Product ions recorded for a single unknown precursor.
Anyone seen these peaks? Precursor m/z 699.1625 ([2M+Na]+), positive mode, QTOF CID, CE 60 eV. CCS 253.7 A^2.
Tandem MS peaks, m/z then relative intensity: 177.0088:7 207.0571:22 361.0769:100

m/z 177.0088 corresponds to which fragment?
C6H6N2NaOS+
Give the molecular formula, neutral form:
C14H18N4O2S2
Degree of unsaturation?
8
What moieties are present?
urea; morpholine; thiazole
Compound:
3-(4-methyl-1,3-thiazol-2-yl)-N-[2-(1,3-thiazol-4-yl)ethyl]morpholine-4-carboxamide
Annotated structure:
Cc1csc(C2COCCN2C(=O)NCCc2cscn2)n1
